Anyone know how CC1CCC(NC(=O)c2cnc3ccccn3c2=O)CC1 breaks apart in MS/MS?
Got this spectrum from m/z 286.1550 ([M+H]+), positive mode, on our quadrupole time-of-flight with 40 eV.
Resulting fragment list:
msms = [
    (78.035,52),
    (105.046,76),
    (112.113,7),
    (119.061,6),
    (147.056,27),
    (172.051,4),
    (173.035,100),
    (175.051,6)
]
CCS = 174.9
